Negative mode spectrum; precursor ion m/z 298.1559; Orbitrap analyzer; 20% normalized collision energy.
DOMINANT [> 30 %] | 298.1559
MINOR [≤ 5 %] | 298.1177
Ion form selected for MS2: [M-H]-. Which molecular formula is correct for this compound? C17H21N3O2.
